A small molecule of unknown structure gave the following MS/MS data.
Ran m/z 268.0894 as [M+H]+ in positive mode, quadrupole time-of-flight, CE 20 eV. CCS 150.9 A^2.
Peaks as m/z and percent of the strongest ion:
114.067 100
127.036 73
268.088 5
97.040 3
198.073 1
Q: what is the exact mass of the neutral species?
267.0819
What's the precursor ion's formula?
C12H12F2N3O2+
Fragmentation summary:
127.036 C7H5F2+; 114.067 C4H8N3O+; 97.040 C4H5N2O+
State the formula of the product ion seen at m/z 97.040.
C4H5N2O+
Lost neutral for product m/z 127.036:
C5H7N3O2
Predicted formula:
C12H11F2N3O2
RDBE:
8
Which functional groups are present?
amide; benzene ring; aryl fluoride
Can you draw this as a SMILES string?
CC(NC(=O)Cc1c(F)cccc1F)c1ncon1
